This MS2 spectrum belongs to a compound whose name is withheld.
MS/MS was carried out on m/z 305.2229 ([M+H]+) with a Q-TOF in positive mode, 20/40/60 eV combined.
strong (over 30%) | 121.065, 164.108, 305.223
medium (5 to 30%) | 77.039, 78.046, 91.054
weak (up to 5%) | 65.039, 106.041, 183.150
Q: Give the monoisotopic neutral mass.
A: 304.2151
Q: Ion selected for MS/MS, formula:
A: C18H29N2O2+
Q: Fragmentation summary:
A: 164.108 C10H14NO+; 121.065 C8H9O+; 91.054 C7H7+; 78.046 C6H6+; 77.039 C6H5+
Q: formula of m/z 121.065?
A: C8H9O+
Q: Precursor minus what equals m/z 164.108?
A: C8H15NO
Q: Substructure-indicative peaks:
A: 91.054 = benzyl/tropylium; 77.039 = phenyl
Q: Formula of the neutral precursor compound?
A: C18H28N2O2
Q: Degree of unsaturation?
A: 6
Q: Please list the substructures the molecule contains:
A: amide, methoxy, tertiary amine, benzene ring
Q: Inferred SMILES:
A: COc1cccc(CN(C)CC(=O)NC2CCCCC2C)c1
